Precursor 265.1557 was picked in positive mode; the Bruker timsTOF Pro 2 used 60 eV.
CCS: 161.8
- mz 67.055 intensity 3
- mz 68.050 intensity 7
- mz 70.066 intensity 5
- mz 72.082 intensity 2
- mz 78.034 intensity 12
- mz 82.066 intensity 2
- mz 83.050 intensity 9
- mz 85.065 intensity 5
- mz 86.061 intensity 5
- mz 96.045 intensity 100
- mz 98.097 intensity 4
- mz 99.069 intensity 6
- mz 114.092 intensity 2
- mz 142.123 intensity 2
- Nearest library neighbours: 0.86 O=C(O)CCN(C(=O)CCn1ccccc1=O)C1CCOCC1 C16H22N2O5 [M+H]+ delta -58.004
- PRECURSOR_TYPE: [M+H]+
- Formulas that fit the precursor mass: C7H20N8OS (+1.3 ppm), C12H25O4P (-2.4 ppm), C14H20N2O3 (+3.9 ppm), C8H21N6O2P (+7.8 ppm), C11H24N2O3S (-8.9 ppm); 13 CHNOPSFCl formulas within 10 ppm
- Determine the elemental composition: C14H20N2O3
- What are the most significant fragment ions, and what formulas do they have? 99.069 C5H9NO+; 96.045 C5H6NO+; 86.061 C4H8NO+; 85.065 C5H9O+; 83.050 C5H7O+; 78.034 C5H4N+; 70.066 C4H8N+; 68.050 C4H6N+
- Count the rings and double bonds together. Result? 6
- Proposed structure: CC(Oc1cccnc1)C(=O)N(C)CC1CCCO1
